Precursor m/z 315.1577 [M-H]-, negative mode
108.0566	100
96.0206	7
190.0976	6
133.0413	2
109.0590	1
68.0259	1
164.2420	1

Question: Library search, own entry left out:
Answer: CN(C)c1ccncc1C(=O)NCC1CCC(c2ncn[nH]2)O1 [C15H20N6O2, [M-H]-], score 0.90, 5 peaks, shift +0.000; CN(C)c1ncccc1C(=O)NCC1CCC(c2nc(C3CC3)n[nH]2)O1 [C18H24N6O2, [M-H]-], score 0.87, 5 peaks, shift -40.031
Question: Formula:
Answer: C15H20N6O2
Question: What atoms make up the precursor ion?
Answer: C15H19N6O2-
Question: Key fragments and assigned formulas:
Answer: 190.0976 C10H12N3O-, 108.0566 C5H6N3-, 96.0206 C3H2N3O-
Question: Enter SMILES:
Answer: CN(C)c1ncccc1C(=O)NCC1CCC(c2ncn[nH]2)O1
Question: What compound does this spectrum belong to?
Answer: 2-(dimethylamino)-N-{[(2R,5S)-5-(1H-1,2,4-triazol-5-yl)oxolan-2-yl]methyl}pyridine-3-carboxamide
Question: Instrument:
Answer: Bruker timsTOF Pro 2
Question: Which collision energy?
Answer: 40 eV
Question: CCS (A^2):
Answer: 183.9
